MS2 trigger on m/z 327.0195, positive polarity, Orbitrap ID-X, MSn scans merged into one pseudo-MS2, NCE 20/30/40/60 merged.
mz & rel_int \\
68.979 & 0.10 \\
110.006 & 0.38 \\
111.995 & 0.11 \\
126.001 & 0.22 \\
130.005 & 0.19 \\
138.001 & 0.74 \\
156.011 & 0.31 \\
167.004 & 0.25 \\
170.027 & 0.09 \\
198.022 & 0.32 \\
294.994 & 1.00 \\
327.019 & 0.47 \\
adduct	[M+H]+
neutral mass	326.0128
formula	C13H11ClN2O4S
neutral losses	CH4O (methanol) to 294.994
smiles	c1c(Cl)cncc1OCC(=O)Nc1ccsc1C(=O)OC
